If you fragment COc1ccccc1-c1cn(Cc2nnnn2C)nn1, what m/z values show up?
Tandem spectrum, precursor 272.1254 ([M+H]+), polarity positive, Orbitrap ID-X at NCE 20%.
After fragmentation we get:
[
69.0446(64.6)
98.0586(4.6) <C3H6N4+>
121.0647(2.1)
132.0571(2.3)
146.0600(7.0)
160.0758(3.6)
161.0711(2.4)
175.0867(2.6)
188.0817(3.4) <C10H10N3O+>
189.0897(31.6) <C10H11N3O+>
201.0897(51.9)
215.0929(100.0)
216.1133(47.7)
272.1259(20.3) <C12H14N7O+>
]
